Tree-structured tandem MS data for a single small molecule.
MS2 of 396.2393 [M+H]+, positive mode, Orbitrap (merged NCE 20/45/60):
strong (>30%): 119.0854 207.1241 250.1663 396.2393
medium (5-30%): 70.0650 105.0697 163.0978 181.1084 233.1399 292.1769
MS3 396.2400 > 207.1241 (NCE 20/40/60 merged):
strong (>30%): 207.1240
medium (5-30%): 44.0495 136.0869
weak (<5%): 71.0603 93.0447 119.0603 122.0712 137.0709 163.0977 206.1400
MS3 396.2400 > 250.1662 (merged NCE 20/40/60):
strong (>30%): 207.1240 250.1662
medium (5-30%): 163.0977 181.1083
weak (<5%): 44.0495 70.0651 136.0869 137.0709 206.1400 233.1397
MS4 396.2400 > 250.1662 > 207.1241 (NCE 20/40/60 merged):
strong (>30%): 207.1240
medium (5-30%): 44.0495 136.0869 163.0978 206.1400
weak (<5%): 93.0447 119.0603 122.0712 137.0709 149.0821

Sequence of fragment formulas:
C22H30N5O2+ -(C12H15NO)-> C10H15N4O+
C22H30N5O2+ -(C10H10O)-> C12H20N5O+ -(C2H5N)-> C10H15N4O+
{"formula": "C22H29N5O2", "smiles": "CCc1cccc(CC(=O)N2CCN(c3cc(N4CCOCC4)ncn3)CC2)c1"}
